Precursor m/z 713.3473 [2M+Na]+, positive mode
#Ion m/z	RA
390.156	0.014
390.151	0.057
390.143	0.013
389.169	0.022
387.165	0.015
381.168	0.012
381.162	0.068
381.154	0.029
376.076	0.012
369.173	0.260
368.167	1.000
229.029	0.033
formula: C15H22F3N5O
rdbe: 6
smiles: C1C(C2CCCC2)CCN1C(=O)NC(C)c1nnc(C(F)(F)F)[nH]1
name: 3-cyclopentyl-N-{1-[5-(trifluoromethyl)-4H-1,2,4-triazol-3-yl]ethyl}pyrrolidine-1-carboxamide
instrument: Bruker timsTOF Pro 2
collision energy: 40 eV
ccs: 266.6
